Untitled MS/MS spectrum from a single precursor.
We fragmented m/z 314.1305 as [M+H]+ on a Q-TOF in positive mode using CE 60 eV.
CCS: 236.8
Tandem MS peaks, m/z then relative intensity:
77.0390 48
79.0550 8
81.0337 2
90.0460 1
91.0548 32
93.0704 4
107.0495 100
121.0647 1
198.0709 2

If [M+H]+ is correct, the neutral compound is 314.1305 - 1.0073 = 313.1232 Da.
35 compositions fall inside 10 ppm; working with C17H16FN3O2 (+1.8 ppm; RDBE 11).
Peak-by-peak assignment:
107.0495 C7H7O+, loss of C10H10FN3O
93.0704 C7H9+, loss of C10H8FN3O2
77.0390 C6H5+, loss of C11H12FN3O2; phenyl
Hence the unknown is CNC(=O)COc1cccc(CNc2ccc(F)cc2C#N)c1, corresponding to C17H16FN3O2.
